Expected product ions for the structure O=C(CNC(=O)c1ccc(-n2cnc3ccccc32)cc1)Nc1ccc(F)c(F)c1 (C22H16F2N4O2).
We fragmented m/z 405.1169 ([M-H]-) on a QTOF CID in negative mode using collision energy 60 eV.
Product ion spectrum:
88.019/0.09 "C6H2N-"
108.025/0.08 "C6H3FN-"
117.046/1.00 "C7H5N2-"
128.032/0.84 "C6H4F2N-"
193.077/0.25 "C13H9N2-"
218.072/0.03 "C14H8N3-"
231.083/0.18
232.087/0.09 "C15H10N3-"
Ion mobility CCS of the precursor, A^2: 204.1
